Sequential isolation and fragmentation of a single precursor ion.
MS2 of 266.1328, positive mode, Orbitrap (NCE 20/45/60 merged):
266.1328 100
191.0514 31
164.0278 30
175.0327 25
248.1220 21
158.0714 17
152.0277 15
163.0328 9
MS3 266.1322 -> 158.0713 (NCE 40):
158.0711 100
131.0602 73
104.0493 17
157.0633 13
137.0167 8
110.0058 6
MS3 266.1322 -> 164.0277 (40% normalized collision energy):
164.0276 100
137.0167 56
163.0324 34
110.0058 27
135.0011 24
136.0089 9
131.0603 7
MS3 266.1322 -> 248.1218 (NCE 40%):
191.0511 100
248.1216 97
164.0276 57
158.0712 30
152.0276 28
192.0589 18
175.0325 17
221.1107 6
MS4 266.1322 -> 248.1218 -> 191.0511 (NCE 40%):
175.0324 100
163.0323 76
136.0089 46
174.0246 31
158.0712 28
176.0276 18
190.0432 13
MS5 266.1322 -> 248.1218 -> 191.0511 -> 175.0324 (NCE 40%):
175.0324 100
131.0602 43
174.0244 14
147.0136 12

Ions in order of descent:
C13H20N3OS+ -(C6H14O)-> C7H6N3S+
C13H20N3OS+ -(H2O)-> C13H18N3S+ -(C4H9)-> C9H9N3S+ -(H2N)-> C9H7N2S+
Question: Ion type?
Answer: [M+H]+
Question: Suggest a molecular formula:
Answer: C13H19N3OS
Question: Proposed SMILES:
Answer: C(C(O)CNc1ncnc2ccsc12)C(C)(C)C
